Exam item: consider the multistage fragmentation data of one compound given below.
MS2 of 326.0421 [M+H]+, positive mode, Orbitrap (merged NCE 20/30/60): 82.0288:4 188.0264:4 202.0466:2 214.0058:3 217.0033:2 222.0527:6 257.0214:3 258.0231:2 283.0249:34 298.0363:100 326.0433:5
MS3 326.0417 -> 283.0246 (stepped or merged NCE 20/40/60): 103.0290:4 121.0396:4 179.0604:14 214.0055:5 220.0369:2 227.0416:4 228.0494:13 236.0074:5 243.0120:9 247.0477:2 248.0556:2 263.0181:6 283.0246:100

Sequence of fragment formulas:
C13H8ClF3N5+ -(HN3)-> C13H7ClF3N2+
Give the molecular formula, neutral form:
C13H7ClF3N5
Assigned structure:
FC(F)(F)c1cc(-c2cncc(-c3nn[nH]n3)c2)ccc1Cl
